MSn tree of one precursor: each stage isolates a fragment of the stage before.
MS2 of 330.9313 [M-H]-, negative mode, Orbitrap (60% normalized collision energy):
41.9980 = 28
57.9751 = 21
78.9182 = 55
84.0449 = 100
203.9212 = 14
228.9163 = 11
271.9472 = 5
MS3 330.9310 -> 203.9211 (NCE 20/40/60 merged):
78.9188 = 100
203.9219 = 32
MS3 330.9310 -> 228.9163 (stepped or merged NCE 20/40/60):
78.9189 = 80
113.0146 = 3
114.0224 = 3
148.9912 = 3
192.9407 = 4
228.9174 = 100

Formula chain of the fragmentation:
C11H9BrClN2OS- -(C5H5NOS)-> C6H4BrClN-
{"formula": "C11H10BrClN2OS", "smiles": "c1(Cl)cc(NC(=S)NC(=O)C2CC2)ccc1Br", "name": "N-[(4-bromo-3-chlorophenyl)carbamothioyl]cyclopropanecarboxamide"}
